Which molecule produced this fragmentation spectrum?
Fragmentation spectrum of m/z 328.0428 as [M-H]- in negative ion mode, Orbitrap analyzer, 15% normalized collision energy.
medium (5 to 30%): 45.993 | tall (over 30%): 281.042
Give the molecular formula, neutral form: C14H10F3NO5. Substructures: ketone; nitro; benzene ring; trifluoromethyl. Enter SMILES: O=C1CCCC(=O)C1C(=O)c1ccc(C(F)(F)F)cc1[N+](=O)[O-]. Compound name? Nitisinone.
